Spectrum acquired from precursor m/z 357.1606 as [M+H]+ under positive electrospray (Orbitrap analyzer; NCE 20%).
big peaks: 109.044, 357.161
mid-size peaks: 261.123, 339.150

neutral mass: 356.1536
precursor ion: C20H22FN2O3+
fragments: 339.150 C20H20FN2O2+; 261.123 C14H17N2O3+; 109.044 C7H6F+
neutral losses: H2O (water) to 339.150
diagnostic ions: 109.044 = fluorobenzyl
formula: C20H21FN2O3
rdbe: 11
groups: amide; lactam; benzene ring; aryl fluoride
smiles: O=C(COc1ccccc1)NCC1CC(=O)N(Cc2ccc(F)cc2)C1
